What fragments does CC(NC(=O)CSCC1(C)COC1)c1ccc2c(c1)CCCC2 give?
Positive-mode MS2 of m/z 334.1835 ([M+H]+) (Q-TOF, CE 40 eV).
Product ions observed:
BEGIN PEAKS
(92.0171 35) = C2H6NOS+
(113.0425 21) = C6H9S+
(115.0549 23) = C9H7+
(117.0703 324) = C9H9+
(131.0860 133) = C10H11+
(159.1173 1000) = C12H15+
END PEAKS
Collision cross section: 185.3
